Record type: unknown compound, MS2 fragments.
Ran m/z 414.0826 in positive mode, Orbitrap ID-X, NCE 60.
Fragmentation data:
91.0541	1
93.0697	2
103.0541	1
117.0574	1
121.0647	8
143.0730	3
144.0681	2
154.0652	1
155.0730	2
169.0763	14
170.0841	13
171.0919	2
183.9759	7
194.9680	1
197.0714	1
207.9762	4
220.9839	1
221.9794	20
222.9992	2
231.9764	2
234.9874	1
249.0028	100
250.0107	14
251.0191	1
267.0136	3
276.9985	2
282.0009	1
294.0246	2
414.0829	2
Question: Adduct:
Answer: [M+H]+
Question: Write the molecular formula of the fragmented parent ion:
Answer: C20H21BrN3O2+
Question: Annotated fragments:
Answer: 250.0107 C11H11BrN2+, 249.0028 C11H10BrN2+, 221.9794 C9H7BrN2+
Question: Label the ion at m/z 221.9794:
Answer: C9H7BrN2+
Question: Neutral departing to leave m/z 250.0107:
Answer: C9H10NO2
Question: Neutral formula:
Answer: C20H20BrN3O2
Question: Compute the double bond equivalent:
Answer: 12
Question: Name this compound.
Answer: (Rac)-NMDAR antagonist 1
Question: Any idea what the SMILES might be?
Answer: O=C(NCCc1ccc(O)cc1)C1CCC2=Nc3ccc(Br)cc3CN21
